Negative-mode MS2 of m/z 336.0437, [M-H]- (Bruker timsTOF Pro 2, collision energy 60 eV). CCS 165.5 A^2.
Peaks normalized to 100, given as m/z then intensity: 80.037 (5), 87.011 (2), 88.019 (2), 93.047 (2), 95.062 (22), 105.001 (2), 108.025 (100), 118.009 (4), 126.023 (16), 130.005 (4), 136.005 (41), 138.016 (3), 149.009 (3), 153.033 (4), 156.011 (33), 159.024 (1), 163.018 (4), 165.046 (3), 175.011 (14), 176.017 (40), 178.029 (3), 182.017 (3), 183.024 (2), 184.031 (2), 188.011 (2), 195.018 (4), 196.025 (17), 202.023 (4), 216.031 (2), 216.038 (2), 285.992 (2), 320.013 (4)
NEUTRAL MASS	337.0508
PRECURSOR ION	C12H10F4N3O2S-
FRAGMENTS	108.025 C6H3FN-; 95.062 C5H7N2-; 80.037 C4H4N2-
FORMULA	C12H11F4N3O2S
RDBE	7
SMILES	CCn1cc(S(=O)(=O)Nc2ccc(F)cc2C(F)(F)F)cn1
